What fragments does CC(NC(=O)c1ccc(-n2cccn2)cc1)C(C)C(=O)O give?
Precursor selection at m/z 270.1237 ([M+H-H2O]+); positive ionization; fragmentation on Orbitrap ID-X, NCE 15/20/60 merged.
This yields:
# above 30% of base peak
171.0554
# 5-30%
55.0540 83.0488 116.0491 134.0597 143.0601 214.0976 270.1247
